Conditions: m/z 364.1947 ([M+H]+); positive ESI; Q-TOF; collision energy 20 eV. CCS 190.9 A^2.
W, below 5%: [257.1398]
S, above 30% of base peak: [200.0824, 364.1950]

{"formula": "C18H23F2N5O", "name": "1-(2,2-difluoroethyl)-4-[4-(5-ethyl-1H-1,2,4-triazol-3-yl)benzoyl]-1,4-diazepane", "smiles": "CCc1nc(-c2ccc(C(=O)N3CCCN(CC(F)F)CC3)cc2)n[nH]1"}
